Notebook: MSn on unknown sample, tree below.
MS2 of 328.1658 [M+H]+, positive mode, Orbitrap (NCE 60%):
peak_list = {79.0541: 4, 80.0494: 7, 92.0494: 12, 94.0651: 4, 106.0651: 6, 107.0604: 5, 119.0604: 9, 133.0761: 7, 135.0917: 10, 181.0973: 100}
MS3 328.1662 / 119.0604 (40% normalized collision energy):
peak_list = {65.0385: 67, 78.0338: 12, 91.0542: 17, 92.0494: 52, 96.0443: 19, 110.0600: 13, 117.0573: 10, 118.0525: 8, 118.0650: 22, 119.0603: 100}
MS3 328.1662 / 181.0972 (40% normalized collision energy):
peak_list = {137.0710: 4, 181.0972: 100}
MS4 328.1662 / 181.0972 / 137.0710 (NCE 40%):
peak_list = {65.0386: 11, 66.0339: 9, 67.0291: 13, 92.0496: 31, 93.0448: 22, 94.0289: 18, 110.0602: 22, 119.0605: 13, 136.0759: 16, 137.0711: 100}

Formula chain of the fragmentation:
C18H22N3O3+, minus C11H15NO3 gives C7H7N2+
Which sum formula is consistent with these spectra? C18H21N3O3. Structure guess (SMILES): c1cc(N2CCOCC2)cc(C(=O)Nc2cc(C)ccc2OC)n1.
